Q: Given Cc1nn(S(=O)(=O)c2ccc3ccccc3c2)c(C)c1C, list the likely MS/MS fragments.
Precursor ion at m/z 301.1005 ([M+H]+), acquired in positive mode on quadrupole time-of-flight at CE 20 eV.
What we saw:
strong (>30%): 127.055 [C10H7+] 191.017 [C10H7O2S+] 301.101 [C16H17N2O2S+]
medium (5-30%): 155.061 193.013
weak (<5%): 109.076 [C6H9N2+] 147.027 [C9H7S+]
